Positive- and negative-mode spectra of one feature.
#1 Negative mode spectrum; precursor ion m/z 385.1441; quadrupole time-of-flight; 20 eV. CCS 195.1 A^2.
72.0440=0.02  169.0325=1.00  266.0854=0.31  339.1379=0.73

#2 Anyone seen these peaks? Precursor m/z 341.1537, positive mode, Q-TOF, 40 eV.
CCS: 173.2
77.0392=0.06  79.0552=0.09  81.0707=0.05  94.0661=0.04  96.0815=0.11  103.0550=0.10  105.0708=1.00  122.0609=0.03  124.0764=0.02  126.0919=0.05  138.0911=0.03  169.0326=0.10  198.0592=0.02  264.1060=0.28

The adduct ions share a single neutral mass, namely 340.1459 from 385.1441 as [M+HCOO]-; 340.1464 from 341.1537 as [M+H]+.
1. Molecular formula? C16H24N2O4S
2. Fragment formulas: from the [M+HCOO]- precursor, 339.1379 C16H23N2O4S-, 266.0854 C13H16NO3S-, 169.0325 C8H9O2S-
3. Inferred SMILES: CCc1ccccc1S(=O)(=O)N1CCCC(O)(CC(=O)NC)C1
4. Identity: 2-[1-(2-ethylbenzenesulfonyl)-3-hydroxypiperidin-3-yl]-N-methylacetamide
